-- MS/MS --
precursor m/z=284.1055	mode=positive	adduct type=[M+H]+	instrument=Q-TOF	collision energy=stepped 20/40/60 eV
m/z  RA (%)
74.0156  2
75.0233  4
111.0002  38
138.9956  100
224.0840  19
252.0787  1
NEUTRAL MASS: 283.0975
FRAGMENTS: 224.0840 C12H15ClNO+; 138.9956 C7H4ClO+; 111.0002 C6H4Cl+
FORMULA: C14H18ClNO3
RDBE: 6
SMILES: COC(=O)C(CC(C)C)NC(=O)c1ccccc1Cl
